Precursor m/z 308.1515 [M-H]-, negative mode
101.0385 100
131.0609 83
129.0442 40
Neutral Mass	309.1590
Formula	C17H19N5O
Fragments	131.0609 C8H7N2-, 129.0442 C8H5N2-
Smiles	Cn1ccnc1C1CCN(C(=O)Cc2n[nH]c3ccccc23)C1
Instrument	Bruker timsTOF Pro 2
Collision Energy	60 eV
Ccs	192.7
